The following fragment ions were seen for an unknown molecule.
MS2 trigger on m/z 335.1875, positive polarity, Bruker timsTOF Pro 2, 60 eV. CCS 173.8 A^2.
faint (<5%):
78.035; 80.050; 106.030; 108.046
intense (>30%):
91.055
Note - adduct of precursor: [M+H]+. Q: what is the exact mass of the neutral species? 334.1794. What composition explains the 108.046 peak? C6H6NO+. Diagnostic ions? 91.055 = benzyl/tropylium. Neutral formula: C20H22N4O. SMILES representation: CC(C)N(Cc1cnn(Cc2ccccc2)c1)C(=O)c1cccnc1.
